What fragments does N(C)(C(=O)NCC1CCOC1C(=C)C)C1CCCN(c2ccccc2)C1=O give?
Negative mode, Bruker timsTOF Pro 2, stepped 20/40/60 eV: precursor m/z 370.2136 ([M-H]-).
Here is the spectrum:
{84.0450, 4}
{92.0514, 13}
{96.0465, 2}
{111.0815, 39}
{208.1342, 64}
{220.1344, 45}
{235.1087, 100}
{313.1929, 15}
{355.1901, 23}
{370.2141, 100}
CCS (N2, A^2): 193.1
